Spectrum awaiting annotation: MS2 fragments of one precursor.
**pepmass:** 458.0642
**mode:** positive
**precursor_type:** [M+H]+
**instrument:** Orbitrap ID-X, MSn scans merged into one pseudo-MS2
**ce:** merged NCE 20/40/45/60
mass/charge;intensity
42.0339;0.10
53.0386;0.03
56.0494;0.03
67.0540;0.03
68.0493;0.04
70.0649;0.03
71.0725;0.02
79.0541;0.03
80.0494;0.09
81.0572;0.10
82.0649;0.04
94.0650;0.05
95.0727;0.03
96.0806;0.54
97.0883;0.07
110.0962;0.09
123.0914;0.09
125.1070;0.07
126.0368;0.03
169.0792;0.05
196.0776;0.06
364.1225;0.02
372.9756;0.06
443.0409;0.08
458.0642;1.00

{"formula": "C20H20BrN5OS", "smiles": "COc1c(-c2nn3c(C4CCN(C)CC4)nnc3s2)cc2ccccc2c1Br"}
